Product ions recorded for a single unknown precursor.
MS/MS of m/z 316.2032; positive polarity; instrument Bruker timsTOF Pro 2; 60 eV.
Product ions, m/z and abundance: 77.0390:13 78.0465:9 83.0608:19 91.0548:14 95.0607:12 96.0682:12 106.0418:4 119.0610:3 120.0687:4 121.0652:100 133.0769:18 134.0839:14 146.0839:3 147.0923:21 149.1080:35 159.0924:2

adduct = [M+H]+
formula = C18H25N3O2
smiles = COc1ccc(CNC(c2nccn2C)C2CCOCC2)cc1
name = [(4-methoxyphenyl)methyl][(1-methyl-1H-imidazol-2-yl)(oxan-4-yl)methyl]amine
